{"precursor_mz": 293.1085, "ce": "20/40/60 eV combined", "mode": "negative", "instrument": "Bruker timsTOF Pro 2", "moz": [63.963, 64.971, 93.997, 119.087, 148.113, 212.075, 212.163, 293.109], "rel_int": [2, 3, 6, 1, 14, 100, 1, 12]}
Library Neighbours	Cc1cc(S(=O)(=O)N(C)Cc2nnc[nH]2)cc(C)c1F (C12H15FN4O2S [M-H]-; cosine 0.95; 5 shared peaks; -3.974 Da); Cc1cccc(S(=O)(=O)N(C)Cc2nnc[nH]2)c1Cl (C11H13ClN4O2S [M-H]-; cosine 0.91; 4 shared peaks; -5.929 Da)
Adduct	[M-H]-
Candidate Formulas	C13H18N4O2S (+2.5 ppm), C8H18F4N4OS (+6.9 ppm), C6H18F3N6O2P (-7.9 ppm); 32 CHNOPSFCl formulas within 10 ppm
Formula	C13H18N4O2S
Smiles	CC(C)c1cccc(S(=O)(=O)N(C)Cc2nnc[nH]2)c1
